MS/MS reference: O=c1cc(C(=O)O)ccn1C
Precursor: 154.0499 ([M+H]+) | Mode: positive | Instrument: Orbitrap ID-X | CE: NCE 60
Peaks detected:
| m/z | rel. int. | ion |
|---|---|---|
| 67.0414 | 100 | C4H5N+ |
| 96.0442 | 85 | C5H6NO+ |
| 42.0337 | 72 |  |
| 110.0600 | 62 | C6H8NO+ |
| 78.0336 | 54 | C5H4N+ |
| 66.0336 | 49 | C4H4N+ |
| 80.0493 | 47 | C5H6N+ |
| 108.0443 | 45 | C6H6NO+ |
